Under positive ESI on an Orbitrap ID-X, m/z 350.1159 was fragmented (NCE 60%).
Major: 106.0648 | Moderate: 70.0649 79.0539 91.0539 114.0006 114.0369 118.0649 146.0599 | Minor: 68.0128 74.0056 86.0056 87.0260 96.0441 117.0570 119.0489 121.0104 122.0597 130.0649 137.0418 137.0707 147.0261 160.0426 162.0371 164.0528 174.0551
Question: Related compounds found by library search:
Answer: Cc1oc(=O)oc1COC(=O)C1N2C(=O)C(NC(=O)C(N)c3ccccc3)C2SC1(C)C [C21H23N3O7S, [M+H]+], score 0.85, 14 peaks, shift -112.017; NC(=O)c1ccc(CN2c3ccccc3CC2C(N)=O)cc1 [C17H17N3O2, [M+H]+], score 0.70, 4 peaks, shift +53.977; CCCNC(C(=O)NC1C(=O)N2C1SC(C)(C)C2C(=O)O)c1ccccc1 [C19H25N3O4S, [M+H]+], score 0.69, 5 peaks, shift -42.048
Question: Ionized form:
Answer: [M+H]+
Question: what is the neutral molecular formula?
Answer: C16H19N3O4S
Question: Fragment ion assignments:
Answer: 118.0649 C8H8N+, 114.0369 C5H8NS+, 106.0648 C7H8N+
Question: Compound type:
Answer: Beta lactams
Question: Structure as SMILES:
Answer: C12SC(C)(C)C(C(=O)O)N1C(=O)C2NC(=O)C(N)c1ccccc1
Question: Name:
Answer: Ampicillin
Question: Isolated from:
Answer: Streptomyces niveus, Streptomyces koyangensis, Streptomyces hygroscopicus and others
